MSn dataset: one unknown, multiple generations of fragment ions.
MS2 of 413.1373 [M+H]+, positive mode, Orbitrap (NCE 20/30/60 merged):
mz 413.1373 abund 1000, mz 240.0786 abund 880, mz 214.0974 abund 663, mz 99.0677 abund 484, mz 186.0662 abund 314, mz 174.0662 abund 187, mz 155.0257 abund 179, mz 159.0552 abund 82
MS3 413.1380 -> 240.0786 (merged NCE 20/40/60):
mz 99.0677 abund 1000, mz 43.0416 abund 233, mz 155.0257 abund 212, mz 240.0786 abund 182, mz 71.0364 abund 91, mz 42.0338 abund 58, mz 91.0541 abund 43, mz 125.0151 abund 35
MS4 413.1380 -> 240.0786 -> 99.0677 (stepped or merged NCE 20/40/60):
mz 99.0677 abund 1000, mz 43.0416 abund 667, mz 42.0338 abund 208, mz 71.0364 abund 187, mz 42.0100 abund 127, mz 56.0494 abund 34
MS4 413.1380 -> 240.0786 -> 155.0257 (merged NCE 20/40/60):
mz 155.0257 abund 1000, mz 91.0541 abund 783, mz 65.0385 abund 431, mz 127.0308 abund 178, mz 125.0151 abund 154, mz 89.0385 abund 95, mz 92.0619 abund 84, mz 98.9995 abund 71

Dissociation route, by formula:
C21H22ClN4O3+ -(C9H7N3O)-> C12H15ClNO2+ -(C7H6ClO)-> C5H9NO+
C21H22ClN4O3+ -(C9H7N3O)-> C12H15ClNO2+ -(C4H7NO)-> C8H8ClO+
Assigned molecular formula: C21H21ClN4O3
Q: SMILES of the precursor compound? Cc1cc(OCC(=O)NCCCn2nc(-c3ccncc3)ccc2=O)ccc1Cl
